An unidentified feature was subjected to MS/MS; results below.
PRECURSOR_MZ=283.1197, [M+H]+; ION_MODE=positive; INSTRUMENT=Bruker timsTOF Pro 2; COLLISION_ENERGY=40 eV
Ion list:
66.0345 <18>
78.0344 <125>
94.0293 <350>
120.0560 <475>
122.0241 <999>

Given [M+H]+, one obtains M = 283.1197 - 1.0073 = 282.1124 Da.
Taking C15H14N4O2 from the 26 candidates at 10 ppm (+2.7 ppm error, RDBE 11).
Fragment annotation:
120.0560 C6H6N3+, loss of C9H9NO2
94.0293 C5H4NO+, loss of C10H11N3O
78.0344 C5H4N+, loss of C10H11N3O2
Fragment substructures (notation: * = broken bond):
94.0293 *Oc1ncccc1*
78.0344 *c1ccccn1
Everything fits 2-(propan-2-yloxy)-3-[3-(pyridin-2-yl)-1,2,4-oxadiazol-5-yl]pyridine, C15H14N4O2, SMILES CC(C)Oc1ncccc1-c1nc(-c2ccccn2)no1.
